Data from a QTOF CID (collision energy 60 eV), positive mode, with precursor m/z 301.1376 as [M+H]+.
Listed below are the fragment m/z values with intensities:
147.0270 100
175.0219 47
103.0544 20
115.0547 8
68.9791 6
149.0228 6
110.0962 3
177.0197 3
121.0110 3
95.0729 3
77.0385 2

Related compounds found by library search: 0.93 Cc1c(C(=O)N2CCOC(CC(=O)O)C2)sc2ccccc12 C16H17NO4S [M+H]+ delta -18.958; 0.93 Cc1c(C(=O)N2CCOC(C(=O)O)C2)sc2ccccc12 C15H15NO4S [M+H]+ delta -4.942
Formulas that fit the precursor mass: C12H23F2O4P (+0.4 ppm), C17H20N2OS (+2.3 ppm), C9H16N8O4 (+2.9 ppm), C19H18F2O (-7.5 ppm); 38 CHNOPSFCl formulas within 10 ppm
State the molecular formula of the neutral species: C17H20N2OS
Annotate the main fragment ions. 175.0219 C10H7OS+; 147.0270 C9H7S+; 110.0962 C7H12N+
Signature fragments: 77.0385 = phenyl
Assigned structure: Cc1c(C(=O)NC2CCN(C3CC3)C2)sc2ccccc12
Structure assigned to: N-(1-cyclopropylpyrrolidin-3-yl)-3-methyl-1-benzothiophene-2-carboxamide
